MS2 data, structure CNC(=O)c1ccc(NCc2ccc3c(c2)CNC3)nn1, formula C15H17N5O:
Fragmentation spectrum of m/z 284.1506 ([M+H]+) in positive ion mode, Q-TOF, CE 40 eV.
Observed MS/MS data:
MAJOR at m/z 117.058 [C8H7N+], 132.081 [C9H10N+].
MODERATE at m/z 130.066 [C9H8N+], 131.074 [C9H9N+], 196.089 [C12H10N3+].
MINOR at m/z 105.071 [C8H9+], 109.051 [C4H5N4+], 115.056 [C9H7+], 122.037 [C5H4N3O+], 194.072 [C12H8N3+].
Collision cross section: 162.2
